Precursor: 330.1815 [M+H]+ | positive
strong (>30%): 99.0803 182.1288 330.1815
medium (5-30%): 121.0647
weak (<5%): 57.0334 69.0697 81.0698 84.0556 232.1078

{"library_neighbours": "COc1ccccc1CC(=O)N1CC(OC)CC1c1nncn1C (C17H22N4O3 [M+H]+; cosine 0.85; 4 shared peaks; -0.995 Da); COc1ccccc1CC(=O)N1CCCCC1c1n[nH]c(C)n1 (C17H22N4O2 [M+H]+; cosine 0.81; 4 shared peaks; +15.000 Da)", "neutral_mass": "329.1739", "candidate_formulas": "C9H25FN7O3P (+0.5 ppm), C18H23N3O3 (+0.9 ppm), C11H29ClN5O2P (-1.6 ppm), C12H29Cl2N5O (-2.1 ppm), C15H27ClF3NO (+2.7 ppm); 18 CHNOPSFCl formulas within 5 ppm", "formula": "C18H23N3O3", "fragments": "182.1288 C9H16N3O+, 121.0647 C8H9O+, 99.0803 C6H11O+", "rdbe": "9", "smiles": "COc1ccccc1CC(=O)Nc1cnn(CC2CCOCC2)c1", "instrument": "Orbitrap ID-X", "collision_energy": "NCE 20%"}
